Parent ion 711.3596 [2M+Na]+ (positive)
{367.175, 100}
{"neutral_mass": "344.1848", "formula": "C18H24N4O3", "precursor_ion": "C36H48N8NaO6+", "fragments": "367.175 C18H24N4NaO3+", "instrument": "Bruker timsTOF Pro 2", "collision_energy": "20 eV", "ccs": "253.8"}
